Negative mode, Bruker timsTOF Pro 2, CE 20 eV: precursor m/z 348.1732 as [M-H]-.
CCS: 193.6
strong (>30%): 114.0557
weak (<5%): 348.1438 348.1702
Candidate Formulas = C18H24FN3O3 (+0.9 ppm), C16H26F3N3S (+1.5 ppm), C18H27N3O2S (-5.5 ppm), C16H21F2N7 (-6.2 ppm), C11H27N9S2 (-7.5 ppm); 37 CHNOPSFCl formulas within 10 ppm
Formula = C18H24FN3O3
Precursor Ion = C18H23FN3O3-
Smiles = O=C(O)C1CCCN1CCC(=O)N1CCN(c2ccc(F)cc2)CC1
Name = 1-{3-[4-(4-fluorophenyl)piperazin-1-yl]-3-oxopropyl}pyrrolidine-2-carboxylic acid
